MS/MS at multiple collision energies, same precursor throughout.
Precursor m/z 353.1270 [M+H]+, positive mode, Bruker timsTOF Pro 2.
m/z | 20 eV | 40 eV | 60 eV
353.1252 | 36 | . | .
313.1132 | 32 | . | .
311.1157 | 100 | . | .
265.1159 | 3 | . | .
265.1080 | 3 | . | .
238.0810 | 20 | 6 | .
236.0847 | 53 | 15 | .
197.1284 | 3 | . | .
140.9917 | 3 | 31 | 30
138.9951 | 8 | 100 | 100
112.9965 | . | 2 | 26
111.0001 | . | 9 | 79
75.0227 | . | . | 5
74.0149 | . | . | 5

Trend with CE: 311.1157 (C15H20ClN2O3+) dominant early, 138.9951 (C7H4ClO+) dominant late.
1. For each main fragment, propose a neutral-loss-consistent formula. 311.1157 C15H20ClN2O3+; 236.0847 C13H15ClNO+; 138.9951 C7H4ClO+; 111.0001 C6H4Cl+
2. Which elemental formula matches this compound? C17H21ClN2O4
3. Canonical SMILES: CC(=O)N(CC(=O)O)C1CCCN(C(=O)c2cccc(Cl)c2)CC1
4. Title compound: 2-{N-[1-(3-chlorobenzoyl)azepan-4-yl]acetamido}acetic acid
